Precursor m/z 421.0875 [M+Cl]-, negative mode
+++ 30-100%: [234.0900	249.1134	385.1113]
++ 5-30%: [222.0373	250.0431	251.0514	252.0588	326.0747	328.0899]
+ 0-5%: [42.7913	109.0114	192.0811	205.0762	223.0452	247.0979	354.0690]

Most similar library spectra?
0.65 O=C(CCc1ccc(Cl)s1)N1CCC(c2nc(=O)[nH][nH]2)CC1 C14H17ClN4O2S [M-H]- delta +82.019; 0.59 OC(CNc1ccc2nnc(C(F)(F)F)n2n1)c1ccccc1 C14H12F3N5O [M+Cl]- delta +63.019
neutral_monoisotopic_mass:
386.1201
Which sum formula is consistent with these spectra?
C22H18N4OS
Which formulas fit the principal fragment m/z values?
385.1113 C22H17N4OS-, 109.0114 C6H5S-
Sum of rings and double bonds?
16
To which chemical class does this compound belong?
Aryl thioethers
Assigned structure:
CNC(=O)c1ccccc1Sc1ccc2c(C=Cc3ccccn3)n[nH]c2c1
Title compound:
Axitinib
Instrument:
Orbitrap ID-X, MSn scans merged into one pseudo-MS2
Collision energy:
merged NCE 15/20/40/60
